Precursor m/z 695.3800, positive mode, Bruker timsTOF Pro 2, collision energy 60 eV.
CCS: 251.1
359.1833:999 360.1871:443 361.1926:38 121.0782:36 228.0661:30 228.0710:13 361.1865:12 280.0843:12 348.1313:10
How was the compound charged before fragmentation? [2M+Na]+. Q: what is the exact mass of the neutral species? 336.1950. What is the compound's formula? C20H24N4O. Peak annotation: 359.1833 C20H24N4NaO+. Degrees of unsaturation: 11. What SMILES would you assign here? O=C(CCCc1c[nH]c2ccccc12)N1CCCC(c2ccn[nH]2)C1.
